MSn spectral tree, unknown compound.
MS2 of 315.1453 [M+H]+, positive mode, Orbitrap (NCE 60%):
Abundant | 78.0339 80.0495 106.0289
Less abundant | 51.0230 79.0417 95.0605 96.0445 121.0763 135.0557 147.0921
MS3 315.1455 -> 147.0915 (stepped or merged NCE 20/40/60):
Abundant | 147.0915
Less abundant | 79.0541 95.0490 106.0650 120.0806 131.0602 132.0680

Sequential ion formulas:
C16H19N4O3+ -(C7H8N2O3)-> C9H11N2+
Question: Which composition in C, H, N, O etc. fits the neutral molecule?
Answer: C16H18N4O3
Question: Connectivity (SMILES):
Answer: Cn1cc(C2CC(C(=O)O)CN(C(=O)c3ccncc3)C2)cn1
